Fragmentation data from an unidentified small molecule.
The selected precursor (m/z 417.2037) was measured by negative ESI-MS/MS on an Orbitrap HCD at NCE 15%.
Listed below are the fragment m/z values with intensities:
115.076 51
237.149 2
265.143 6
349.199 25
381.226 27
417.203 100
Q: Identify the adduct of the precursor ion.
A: [M+Cl]-
Q: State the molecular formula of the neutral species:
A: C21H34O6
Q: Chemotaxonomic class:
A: Organoheterocyclic compounds / Naphthofurans
Q: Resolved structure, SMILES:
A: C12(O)C(=CC(OC(=O)CCCCC)C3C(C)(C)CCC(O)C31C)COC2O
Q: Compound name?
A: (1,9,9b-trihydroxy-6,6,9a-trimethyl-3,5,5a,7,8,9-hexahydro-1H-benzo[e][2]benzofuran-5-yl) hexanoate
